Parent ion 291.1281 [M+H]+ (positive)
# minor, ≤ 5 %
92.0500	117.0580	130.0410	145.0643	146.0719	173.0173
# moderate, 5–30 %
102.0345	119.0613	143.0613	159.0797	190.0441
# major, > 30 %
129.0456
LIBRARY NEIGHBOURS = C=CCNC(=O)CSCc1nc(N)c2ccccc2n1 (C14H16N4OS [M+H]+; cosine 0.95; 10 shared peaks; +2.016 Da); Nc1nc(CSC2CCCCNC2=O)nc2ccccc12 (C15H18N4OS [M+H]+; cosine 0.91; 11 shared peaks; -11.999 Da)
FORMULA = C14H18N4OS
FRAGMENTS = 190.0441 C9H8N3S+, 173.0173 C9H5N2S+, 146.0719 C8H8N3+, 143.0613 C9H7N2+, 129.0456 C8H5N2+
SMILES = Nc1nc(CSC(C)C(=O)N(C)C)nc2ccccc12
INSTRUMENT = Bruker timsTOF Pro 2
COLLISION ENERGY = 60 eV
CCS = 164.2
